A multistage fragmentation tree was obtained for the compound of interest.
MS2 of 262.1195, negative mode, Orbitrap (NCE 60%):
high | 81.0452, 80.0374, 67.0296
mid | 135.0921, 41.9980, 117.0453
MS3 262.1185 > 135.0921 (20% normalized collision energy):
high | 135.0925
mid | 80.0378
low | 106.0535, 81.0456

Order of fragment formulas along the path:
C13H16N3O3- -(C5H5NO3)-> C8H11N2-
adduct: [M-H]-
formula: C13H17N3O3
smiles: Cn1cncc1C1C(C(=O)O)CCC(=O)N1C1CC1
name: rac-(2R,3R)-1-cyclopropyl-2-(1-methyl-1H-imidazol-5-yl)-6-oxopiperidine-3-carboxylic acid
